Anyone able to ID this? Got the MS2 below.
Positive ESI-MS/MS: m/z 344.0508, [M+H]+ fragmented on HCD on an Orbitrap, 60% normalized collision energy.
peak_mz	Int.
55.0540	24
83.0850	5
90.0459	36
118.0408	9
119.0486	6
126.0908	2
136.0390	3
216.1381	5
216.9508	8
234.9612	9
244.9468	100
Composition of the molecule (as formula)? C14H18INO
Which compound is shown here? 1-(3-iodo-4-methylbenzoyl)-4-methylpiperidine
Structure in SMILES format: Cc1ccc(C(=O)N2CCC(C)CC2)cc1I
